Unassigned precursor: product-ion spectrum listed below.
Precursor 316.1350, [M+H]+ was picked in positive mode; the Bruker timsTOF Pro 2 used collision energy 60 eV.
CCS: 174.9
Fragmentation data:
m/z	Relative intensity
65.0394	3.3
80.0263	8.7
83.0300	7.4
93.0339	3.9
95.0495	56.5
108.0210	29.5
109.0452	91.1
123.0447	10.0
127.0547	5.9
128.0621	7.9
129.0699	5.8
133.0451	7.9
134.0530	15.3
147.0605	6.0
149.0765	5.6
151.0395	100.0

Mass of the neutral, [M+H]+ basis: 316.1350 - 1.0073 = 315.1277 Da
Accurate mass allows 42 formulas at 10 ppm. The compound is C18H18FNO3 (+2.1 ppm, 10 rings plus double bonds).
Explained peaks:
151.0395 C8H7O3+, loss of C10H12FN
134.0530 C9H7F+, loss of C9H12NO3
109.0452 C7H6F+, loss of C11H13NO3; fluorobenzyl
108.0210 C6H4O2+, loss of C12H15FNO
95.0495 C6H7O+, loss of C12H12FNO2
All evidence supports C18H18FNO3 with the connectivity COc1ccc(C(=O)N2CCC(c3cccc(F)c3)C2)c(O)c1.
